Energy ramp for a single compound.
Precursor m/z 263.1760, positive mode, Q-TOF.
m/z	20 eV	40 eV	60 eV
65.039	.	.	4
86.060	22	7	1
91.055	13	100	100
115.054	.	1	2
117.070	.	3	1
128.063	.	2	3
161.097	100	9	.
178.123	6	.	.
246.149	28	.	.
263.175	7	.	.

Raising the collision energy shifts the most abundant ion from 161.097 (C11H13O+) to 91.055 (C7H7+).
Ionized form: [M+H]+
Composition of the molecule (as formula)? C15H22N2O2
SMILES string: C(CCN)C(=O)NC(c1ccccc1)C1CCCO1
